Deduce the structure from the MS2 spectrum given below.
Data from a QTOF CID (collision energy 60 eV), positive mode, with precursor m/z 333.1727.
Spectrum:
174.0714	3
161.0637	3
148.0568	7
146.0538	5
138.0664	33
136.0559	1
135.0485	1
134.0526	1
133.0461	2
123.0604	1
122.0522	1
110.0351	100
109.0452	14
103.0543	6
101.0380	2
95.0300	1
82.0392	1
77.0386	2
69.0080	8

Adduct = [M+H]+
Neutral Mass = 332.1649
Formula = C17H21FN4O2
Smiles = CCn1nc(C)c(C(=O)N2CC(C)OC(c3ccc(F)cc3)C2)n1
